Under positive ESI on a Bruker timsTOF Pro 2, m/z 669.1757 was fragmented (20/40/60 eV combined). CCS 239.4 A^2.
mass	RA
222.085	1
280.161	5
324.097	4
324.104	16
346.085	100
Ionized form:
[2M+Na]+
Which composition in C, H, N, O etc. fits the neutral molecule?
C14H17N3O4S
Structure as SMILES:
O=S(=O)(NCc1noc(-c2ccco2)n1)C1C2CCCCC21
